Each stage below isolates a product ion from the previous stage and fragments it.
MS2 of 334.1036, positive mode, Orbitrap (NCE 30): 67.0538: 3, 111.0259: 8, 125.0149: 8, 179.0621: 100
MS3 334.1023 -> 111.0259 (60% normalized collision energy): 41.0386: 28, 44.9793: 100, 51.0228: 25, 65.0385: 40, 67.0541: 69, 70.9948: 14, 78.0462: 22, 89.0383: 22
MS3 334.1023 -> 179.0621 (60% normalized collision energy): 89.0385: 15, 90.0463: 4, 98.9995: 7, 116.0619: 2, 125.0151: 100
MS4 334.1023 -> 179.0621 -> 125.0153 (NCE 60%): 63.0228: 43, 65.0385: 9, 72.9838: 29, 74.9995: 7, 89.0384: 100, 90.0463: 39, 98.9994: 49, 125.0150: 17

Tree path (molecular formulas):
C18H21ClNOS+ -(C12H14ClNO)-> C6H7S+
C18H21ClNOS+ -(C7H9NOS)-> C11H12Cl+ -(C4H6)-> C7H6Cl+
{"adduct": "[M+H]+", "formula": "C18H20ClNOS", "smiles": "O=C(NCCc1ccsc1)C1(c2ccc(Cl)cc2)CCCC1"}
